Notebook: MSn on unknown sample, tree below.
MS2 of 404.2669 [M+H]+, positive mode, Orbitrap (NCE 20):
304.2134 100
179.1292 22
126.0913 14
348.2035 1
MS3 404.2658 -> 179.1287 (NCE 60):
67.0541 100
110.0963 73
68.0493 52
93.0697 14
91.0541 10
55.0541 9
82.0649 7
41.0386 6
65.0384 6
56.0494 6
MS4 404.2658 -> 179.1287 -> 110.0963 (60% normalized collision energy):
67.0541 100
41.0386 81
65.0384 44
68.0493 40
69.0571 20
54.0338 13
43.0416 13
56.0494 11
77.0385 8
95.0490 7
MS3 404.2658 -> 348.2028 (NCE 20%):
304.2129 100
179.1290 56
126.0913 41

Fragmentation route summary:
C21H34N5O3+ -(C12H19NO3)-> C9H15N4+ -(C2H3N3)-> C7H12N+
C21H34N5O3+ -(C4H8)-> C17H26N5O3+
Formula: C21H33N5O3
Deduced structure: C1CC2CC(n3cncn3)CC1N2C(=O)CC1CCN(C(=O)OC(C)(C)C)CC1
